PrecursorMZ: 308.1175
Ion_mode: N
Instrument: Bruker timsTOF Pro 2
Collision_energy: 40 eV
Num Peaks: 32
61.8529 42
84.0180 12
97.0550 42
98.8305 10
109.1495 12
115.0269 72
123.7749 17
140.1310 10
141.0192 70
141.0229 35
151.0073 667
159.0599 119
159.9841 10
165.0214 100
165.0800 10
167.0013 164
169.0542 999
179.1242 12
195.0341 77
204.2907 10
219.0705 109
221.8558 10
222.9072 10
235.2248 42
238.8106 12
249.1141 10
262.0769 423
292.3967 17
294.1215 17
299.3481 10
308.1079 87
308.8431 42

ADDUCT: [M-H]-
NEUTRAL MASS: 309.1244
CANDIDATE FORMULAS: C15H20ClN3O2 (+1.2 ppm), C7H18F3N5O5 (-4.0 ppm), C13H24FNO2S2 (+4.9 ppm), C12H20FNO7 (+7.8 ppm); 34 CHNOPSFCl formulas within 10 ppm
FORMULA: C15H20ClN3O2
SMILES: CCNc1ccc(Cl)cc1NC(=O)C1CCCCC(=O)N1
